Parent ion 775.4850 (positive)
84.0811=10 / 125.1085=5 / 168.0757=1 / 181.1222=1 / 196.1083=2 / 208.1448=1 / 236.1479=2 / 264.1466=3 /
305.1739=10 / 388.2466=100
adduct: [2M+H]+
neutral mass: 387.2383
formula: C19H29N7O2
fragments: 388.2466 C19H30N7O2+, 125.1085 C7H13N2+, 84.0811 C5H10N+
diagnostic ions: 84.0811 = tetrahydropyridinium (piperidine type)
smiles: Cc1c(C(=O)NC(C)c2nc(C3CCCCC3)no2)nnn1C1CCNCC1
instrument: Bruker timsTOF Pro 2
collision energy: 40 eV
ccs: 287.5
